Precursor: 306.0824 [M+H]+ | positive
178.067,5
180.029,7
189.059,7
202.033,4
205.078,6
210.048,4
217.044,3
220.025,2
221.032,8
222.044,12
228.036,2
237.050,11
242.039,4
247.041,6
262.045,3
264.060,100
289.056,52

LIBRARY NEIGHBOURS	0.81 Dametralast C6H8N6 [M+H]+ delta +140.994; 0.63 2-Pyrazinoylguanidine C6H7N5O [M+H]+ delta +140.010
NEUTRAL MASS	305.0747
FORMULA	C13H12FN5OS
SMILES	NC(N)=Nc1nc(-c2cc3c(cc2F)NC(=O)CC3)cs1
INSTRUMENT	Bruker timsTOF Pro 2
COLLISION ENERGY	40 eV
CCS	173.3
